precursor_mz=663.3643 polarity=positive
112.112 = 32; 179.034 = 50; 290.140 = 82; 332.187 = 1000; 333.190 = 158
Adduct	[2M+H]+
Formula	C19H25NO4
Precursor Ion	C38H51N2O8+
Fragments	332.187 C19H26NO4+; 290.140 C16H20NO4+; 179.034 C9H7O4+
Groups	carboxylic acid, amide, benzene ring, piperidine
Smiles	C=CCC1N(C(=O)c2cccc(OCC(=O)O)c2)CCCC1(C)C
Instrument	Bruker timsTOF Pro 2
Collision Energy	40 eV
Ccs	246.2
